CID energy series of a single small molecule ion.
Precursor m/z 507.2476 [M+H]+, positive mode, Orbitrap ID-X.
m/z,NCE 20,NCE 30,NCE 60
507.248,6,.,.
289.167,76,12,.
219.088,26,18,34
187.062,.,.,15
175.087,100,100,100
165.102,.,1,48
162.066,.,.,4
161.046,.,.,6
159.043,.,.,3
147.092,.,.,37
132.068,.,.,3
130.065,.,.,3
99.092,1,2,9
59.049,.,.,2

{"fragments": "289.167 C15H21N4O2+, 219.088 C10H11N4O2+, 187.062 C9H7N4O+, 175.087 C10H11N2O+, 147.092 C9H11N2+", "formula": "C25H30N8O4", "class": "Diazanaphthalenes / Naphthyridines", "smiles": "c1nc(NC(=O)N2CCCc3cc(CN4CCN(C)CC4=O)c(C=O)nc32)cc(NCCOC)c1C#N", "name": "Roblitinib"}
